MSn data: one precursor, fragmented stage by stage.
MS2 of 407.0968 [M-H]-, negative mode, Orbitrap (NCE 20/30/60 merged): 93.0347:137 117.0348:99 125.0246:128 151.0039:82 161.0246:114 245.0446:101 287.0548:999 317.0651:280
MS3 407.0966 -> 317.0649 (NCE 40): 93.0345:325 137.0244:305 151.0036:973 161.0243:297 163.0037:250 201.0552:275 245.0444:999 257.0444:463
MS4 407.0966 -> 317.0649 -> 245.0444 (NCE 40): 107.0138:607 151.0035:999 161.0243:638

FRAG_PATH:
C19H19O10- -(C3H6O3)-> C16H13O7- -(C3H4O2)-> C13H9O5-
Question: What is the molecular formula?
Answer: C19H20O10
Question: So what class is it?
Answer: Organooxygen compounds / Carbohydrates and carbohydrate conjugates
Question: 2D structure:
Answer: c1(O)cc(O)c(C2OC(CO)C(O)C(O)C2O)c(O)c1C(=O)c1ccc(O)cc1
Question: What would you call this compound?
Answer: Iriflophenone 3-C-glucoside
Question: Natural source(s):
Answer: Aquilaria sinensis
